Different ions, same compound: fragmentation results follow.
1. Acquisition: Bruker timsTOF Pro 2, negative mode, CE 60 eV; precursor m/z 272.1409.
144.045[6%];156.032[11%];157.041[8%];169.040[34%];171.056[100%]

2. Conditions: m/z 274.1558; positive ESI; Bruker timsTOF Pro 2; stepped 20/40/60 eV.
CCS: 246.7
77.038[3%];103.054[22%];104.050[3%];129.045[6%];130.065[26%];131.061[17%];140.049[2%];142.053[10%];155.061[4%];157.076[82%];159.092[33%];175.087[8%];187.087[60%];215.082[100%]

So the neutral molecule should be 273.1482 from 272.1409 as [M-H]-, 273.1485 from 274.1558 as [M+H]+.
Predicted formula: C15H19N3O2
Fragment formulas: from the [M-H]- precursor, 171.056 C10H7N2O-, 169.040 C10H5N2O-, 157.041 C9H5N2O-, 156.032 C9H4N2O-, 144.045 C9H6NO-
What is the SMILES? CC(C)NC(=O)Cn1cc2c(c(C#N)c1=O)CCCC2
